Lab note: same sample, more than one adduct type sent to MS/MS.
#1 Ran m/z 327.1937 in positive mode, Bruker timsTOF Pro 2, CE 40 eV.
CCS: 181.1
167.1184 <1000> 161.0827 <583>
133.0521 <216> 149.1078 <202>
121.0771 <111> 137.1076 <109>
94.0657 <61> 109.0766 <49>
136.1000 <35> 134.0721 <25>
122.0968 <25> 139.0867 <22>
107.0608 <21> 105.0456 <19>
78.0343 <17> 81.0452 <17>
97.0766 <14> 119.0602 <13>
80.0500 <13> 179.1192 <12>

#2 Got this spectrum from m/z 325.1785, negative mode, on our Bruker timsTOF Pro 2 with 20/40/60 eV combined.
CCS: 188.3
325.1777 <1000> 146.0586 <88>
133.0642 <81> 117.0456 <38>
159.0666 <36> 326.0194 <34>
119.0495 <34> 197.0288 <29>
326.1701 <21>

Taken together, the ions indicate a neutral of 326.1864 from 327.1937 as [M+H]+; 326.1858 from 325.1785 as [M-H]-.
1. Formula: C17H22N6O
2. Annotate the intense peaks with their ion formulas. from the [M+H]+ precursor, 167.1184 C9H15N2O+, 161.0827 C8H9N4+, 149.1078 C9H13N2+, 133.0521 C6H5N4+, 121.0771 C7H9N2+
3. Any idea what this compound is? 3-cyclopropyl-5-({[(2S,3R)-2-(1-ethyl-1H-pyrazol-4-yl)oxolan-3-yl]methyl}amino)-1H-pyrazole-4-carbonitrile
4. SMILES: CCn1cc(C2OCCC2CNc2[nH]nc(C3CC3)c2C#N)cn1
